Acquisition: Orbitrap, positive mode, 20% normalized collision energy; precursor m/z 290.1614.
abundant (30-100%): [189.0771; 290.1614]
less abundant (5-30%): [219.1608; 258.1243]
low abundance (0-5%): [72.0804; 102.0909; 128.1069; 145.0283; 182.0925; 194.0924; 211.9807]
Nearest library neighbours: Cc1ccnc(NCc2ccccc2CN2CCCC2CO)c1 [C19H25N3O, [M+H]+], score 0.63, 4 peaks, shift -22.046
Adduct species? [M+H]+
What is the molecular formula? C14H19N5O2
Formula, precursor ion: C14H20N5O2+
The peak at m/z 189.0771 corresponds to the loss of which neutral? C5H11NO
Molecular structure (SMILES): COCCN1CCN(c2nccc3c(=O)[nH]cnc23)CC1
